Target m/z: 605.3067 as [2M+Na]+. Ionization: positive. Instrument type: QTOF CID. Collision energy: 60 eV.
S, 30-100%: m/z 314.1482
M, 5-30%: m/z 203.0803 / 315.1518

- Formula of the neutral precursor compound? C15H21N3O3
- Which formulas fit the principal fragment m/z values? 314.1482 C15H21N3NaO3+, 203.0803 C11H11N2O2+
- Structure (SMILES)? O=C(O)C1CCCN(C(=O)c2ccn(C3CCCC3)n2)C1
